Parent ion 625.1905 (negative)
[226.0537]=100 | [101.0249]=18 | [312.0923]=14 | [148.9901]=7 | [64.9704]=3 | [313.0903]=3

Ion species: [2M-H]-. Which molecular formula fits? C14H19NO5S. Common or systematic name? 4-[(7-methoxy-1,2,3,4-tetrahydroisoquinolin-2-yl)sulfonyl]butanoic acid. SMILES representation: COc1ccc2c(c1)CN(S(=O)(=O)CCCC(=O)O)CC2. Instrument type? Bruker timsTOF Pro 2. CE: 40 eV. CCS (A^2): 229.6.
